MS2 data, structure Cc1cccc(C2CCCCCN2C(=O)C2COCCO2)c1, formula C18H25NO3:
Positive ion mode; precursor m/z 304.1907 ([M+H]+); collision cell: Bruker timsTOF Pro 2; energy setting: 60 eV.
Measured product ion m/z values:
DOMINANT [>30%] at m/z 105.070 [C8H9+].
INTERMEDIATE [5-30%] at m/z 91.054 [C7H7+], 79.054 [C6H7+], 77.039 [C6H5+], 131.086 [C10H11+], 87.044 [C4H7O2+], 103.055 [C8H7+], 116.062 [C9H8+], 115.054 [C9H7+], 129.070 [C10H9+].
MINOR [<5%] at m/z 119.086 [C9H11+], 128.062 [C10H8+], 81.070 [C6H9+], 145.102 [C11H13+].
